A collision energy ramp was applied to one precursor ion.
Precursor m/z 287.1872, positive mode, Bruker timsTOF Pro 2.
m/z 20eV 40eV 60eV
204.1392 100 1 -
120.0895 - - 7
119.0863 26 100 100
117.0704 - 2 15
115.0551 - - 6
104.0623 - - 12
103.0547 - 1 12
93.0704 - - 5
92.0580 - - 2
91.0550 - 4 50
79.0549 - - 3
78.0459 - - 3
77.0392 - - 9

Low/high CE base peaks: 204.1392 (C13H18NO+) / 119.0863 (C9H11+).
So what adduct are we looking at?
[M+H]+
Propose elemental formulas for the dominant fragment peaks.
204.1392 C13H18NO+; 119.0863 C9H11+; 117.0704 C9H9+; 104.0623 C8H8+; 103.0547 C8H7+; 91.0550 C7H7+
Give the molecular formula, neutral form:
C16H22N4O
What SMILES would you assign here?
Cc1cccc(CN2CCOCC2c2ncnn2C)c1C
